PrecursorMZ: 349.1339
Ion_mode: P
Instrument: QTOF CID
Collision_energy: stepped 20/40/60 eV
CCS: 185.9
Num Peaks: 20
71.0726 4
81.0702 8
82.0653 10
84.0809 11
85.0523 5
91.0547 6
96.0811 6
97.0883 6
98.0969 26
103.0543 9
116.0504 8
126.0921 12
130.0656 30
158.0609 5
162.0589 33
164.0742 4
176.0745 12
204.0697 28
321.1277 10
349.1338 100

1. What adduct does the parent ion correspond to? [M+H]+
2. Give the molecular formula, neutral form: C16H20N4O3S
3. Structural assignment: CC1(C)CN(C(=O)Cn2cc(-c3ccccc3)nn2)CCS1(=O)=O
